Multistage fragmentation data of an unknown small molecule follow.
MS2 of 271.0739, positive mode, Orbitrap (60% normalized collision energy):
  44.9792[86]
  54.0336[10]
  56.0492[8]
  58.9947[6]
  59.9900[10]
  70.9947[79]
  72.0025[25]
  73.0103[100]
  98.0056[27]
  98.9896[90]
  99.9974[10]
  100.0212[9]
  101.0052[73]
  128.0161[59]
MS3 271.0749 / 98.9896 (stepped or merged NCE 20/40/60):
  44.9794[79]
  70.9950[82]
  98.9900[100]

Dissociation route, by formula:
C11H15N2O4S+, minus C7H12N2O3 gives C4H3OS+
{"adduct": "[M+H]+", "formula": "C11H14N2O4S", "smiles": "COc1nscc1CN(C)C(=O)C1(C(=O)O)CC1"}
